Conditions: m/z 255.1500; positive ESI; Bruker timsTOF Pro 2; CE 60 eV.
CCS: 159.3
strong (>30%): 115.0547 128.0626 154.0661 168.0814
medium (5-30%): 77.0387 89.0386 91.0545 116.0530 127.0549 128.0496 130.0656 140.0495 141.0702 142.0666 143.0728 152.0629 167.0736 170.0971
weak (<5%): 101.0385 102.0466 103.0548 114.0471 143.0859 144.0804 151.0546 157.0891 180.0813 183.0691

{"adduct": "[M+H]+", "formula": "C16H18N2O", "smiles": "CCc1nc2ccccc2c(C)c1C(=O)NC1CC1", "name": "N-cyclopropyl-2-ethyl-4-methylquinoline-3-carboxamide"}
